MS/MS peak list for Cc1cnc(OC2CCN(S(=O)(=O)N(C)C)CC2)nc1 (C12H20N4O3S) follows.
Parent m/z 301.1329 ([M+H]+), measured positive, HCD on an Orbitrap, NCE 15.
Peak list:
#m/z	intensidad	asignación
111.0549	34	C5H7N2O+
137.0376	31	C3H9N2O2S+
189.0690	6	C7H13N2O2S+
191.0849	100	C7H15N2O2S+
218.0596	2
301.1326	9	C12H21N4O3S+
